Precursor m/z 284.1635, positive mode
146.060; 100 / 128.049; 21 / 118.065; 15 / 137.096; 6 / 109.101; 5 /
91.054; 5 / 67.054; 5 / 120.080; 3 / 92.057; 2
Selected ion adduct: [M+H-H2O]+. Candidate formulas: C8H21F2N7O3 (-2.0 ppm), C18H23NO3 (-3.3 ppm), C9H25FN5O3P (-3.7 ppm), C10H25ClFN5O2 (-4.3 ppm), C16H22F3NO (+4.8 ppm); 10 CHNOPSFCl formulas within 5 ppm. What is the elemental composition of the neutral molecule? C18H23NO3. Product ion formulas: 146.060 C9H8NO+; 128.049 C9H6N+; 118.065 C8H8N+. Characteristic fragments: 91.054 = benzyl/tropylium. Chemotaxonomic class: Organoheterocyclic compounds > Indoles and derivatives. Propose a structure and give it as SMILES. CC1(C(=O)O)CCC(C(=O)N2CCc3ccccc32)C1(C)C. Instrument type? Orbitrap ID-X. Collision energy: 60% (normalized).
